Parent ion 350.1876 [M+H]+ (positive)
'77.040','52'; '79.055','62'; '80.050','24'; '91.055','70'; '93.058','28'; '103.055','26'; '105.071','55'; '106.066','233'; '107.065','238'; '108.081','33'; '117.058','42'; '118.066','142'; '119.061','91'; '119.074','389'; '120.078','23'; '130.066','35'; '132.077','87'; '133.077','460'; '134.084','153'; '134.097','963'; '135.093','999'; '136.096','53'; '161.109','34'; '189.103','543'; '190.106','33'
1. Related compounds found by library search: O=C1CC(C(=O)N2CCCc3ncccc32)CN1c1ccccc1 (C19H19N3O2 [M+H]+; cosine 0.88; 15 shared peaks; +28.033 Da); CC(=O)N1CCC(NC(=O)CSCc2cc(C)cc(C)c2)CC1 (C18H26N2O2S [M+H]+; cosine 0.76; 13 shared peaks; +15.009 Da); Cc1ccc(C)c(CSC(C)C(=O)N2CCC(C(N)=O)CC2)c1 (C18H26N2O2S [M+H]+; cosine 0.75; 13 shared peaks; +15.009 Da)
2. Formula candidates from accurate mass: C10H26ClF2N7O2 (-0.4 ppm), C21H23N3O2 (+3.7 ppm), C11H21F2N9O2 (+4.9 ppm), C14H20FN9O (+8.1 ppm); 38 CHNOPSFCl formulas within 10 ppm
3. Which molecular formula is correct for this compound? C21H23N3O2
4. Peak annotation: 189.103 C11H13N2O+; 135.093 C8H11N2+; 134.097 C9H12N+; 133.077 C8H9N2+; 119.074 C8H9N+
5. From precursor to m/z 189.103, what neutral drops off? C10H11NO
6. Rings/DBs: 12
7. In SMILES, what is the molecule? CCc1ccc(N2CC(C(=O)N3CCCc4ncccc43)CC2=O)cc1
8. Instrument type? Bruker timsTOF Pro 2
9. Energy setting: 60 eV
10. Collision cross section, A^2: 198.6
